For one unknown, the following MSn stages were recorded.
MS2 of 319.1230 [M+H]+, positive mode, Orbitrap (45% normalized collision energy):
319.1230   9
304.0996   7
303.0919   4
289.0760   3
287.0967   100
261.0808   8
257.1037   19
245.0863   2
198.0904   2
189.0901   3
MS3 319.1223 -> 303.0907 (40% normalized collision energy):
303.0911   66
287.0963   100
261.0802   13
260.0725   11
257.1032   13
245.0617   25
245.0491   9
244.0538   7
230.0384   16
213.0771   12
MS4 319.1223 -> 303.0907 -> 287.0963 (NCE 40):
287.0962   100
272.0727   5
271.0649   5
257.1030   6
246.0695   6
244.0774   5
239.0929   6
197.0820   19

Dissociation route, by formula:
C15H19N4O2S+ -(CH4)-> C14H15N4O2S+ -(O)-> C14H15N4OS+
FORMULA: C15H18N4O2S
SMILES: COc1ccc(NC(C)=O)cc1Nc1nc(SC)ncc1C
